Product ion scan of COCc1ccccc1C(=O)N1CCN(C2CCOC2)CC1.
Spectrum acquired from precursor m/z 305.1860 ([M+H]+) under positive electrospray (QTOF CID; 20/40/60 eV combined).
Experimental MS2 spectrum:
above 30% of base peak: 91.0544 [C7H7+]; 119.0496 [C8H7O+]; 149.0604 [C9H9O2+] | 5-30%: 273.1597 [C16H21N2O2+]; 305.1865 [C17H25N2O3+] | below 5%: 160.0760 [C10H10NO+]
